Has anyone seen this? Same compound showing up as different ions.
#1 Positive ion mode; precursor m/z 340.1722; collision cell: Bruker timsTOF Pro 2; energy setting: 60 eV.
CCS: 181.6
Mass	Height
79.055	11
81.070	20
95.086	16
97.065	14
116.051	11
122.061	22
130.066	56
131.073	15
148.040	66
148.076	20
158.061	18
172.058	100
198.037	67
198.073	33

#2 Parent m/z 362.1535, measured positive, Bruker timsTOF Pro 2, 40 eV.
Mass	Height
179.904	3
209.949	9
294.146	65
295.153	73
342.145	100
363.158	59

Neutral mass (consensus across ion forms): 339.1649 from 340.1722 as [M+H]+, 339.1643 from 362.1535 as [M+Na]+
Formula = C18H23F2NO3
Fragments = from the [M+H]+ precursor, 198.073 C10H10F2NO+, 198.037 C9H6F2NO2+, 172.058 C8H8F2NO+, 95.086 C7H11+, 81.070 C6H9+
Smiles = O=C(CCC1CCCCO1)N1CCCc2cc(OC(F)F)ccc21
